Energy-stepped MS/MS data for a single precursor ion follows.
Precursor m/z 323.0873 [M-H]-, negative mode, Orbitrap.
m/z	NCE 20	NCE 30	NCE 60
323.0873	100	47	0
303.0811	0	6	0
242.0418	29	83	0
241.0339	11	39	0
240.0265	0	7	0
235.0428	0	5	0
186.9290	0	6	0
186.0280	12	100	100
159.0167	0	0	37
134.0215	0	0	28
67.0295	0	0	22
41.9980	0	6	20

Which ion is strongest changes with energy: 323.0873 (C13H10F3N6O-) at the low end, 186.0280 (C7H3F3N3-) at the high end.
1. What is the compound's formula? C13H11F3N6O
2. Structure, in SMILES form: FC(F)(F)c1ccn2c(CNC(=O)Cn3ccnc3)nnc2c1
